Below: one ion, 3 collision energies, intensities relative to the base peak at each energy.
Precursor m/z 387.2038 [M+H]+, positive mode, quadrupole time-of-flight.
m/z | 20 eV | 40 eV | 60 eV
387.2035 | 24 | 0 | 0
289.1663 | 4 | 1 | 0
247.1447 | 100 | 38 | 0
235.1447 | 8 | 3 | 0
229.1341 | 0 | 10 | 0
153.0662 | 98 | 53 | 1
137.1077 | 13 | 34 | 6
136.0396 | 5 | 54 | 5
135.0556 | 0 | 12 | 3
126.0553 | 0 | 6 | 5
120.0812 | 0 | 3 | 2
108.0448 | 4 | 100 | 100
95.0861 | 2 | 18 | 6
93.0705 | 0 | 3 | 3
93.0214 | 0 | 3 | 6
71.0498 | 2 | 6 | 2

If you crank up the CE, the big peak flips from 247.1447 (C14H19N2O2+) to 108.0448 (C6H6NO+).
Top-ranked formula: C20H26N4O4. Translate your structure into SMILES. COc1ccnc(C(=O)NC2(c3noc(C4CCCO4)n3)CCCCCC2)c1.
